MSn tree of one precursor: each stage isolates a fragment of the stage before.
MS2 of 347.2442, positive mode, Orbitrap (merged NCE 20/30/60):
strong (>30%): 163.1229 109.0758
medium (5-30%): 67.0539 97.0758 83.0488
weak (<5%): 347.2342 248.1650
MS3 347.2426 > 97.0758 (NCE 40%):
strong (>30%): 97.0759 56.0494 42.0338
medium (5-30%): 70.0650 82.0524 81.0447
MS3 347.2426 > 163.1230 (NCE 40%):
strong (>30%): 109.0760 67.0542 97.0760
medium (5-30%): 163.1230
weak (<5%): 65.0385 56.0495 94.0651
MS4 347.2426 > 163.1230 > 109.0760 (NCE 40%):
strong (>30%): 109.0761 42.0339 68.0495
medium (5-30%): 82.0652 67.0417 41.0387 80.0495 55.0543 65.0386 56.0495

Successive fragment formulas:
C19H31N4O2+ -(C14H22N2O2)-> C5H9N2+
C19H31N4O2+ -(C9H16N2O2)-> C10H15N2+ -(C4H6)-> C6H9N2+
1. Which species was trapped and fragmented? [M+H]+
2. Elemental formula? C19H30N4O2
3. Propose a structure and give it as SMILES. Cn1cc(CN2CCN(C(=O)C3CCCO3)CC2)c(C2CCCC2)n1
